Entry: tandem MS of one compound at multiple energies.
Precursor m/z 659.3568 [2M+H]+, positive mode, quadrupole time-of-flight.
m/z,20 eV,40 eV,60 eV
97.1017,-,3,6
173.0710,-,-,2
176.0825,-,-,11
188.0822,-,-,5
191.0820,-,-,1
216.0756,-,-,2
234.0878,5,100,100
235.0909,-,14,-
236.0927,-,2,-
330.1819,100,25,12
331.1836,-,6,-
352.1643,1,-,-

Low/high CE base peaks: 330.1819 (C18H24N3O3+) / 234.0878 (C11H12N3O3+).
Q: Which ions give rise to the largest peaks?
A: 330.1819 C18H24N3O3+, 234.0878 C11H12N3O3+, 176.0825 C9H10N3O+
Q: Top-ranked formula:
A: C18H23N3O3
Q: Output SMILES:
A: Cc1nnc(-c2cccc(NC(=O)COC3CCCC(C)C3)c2)o1
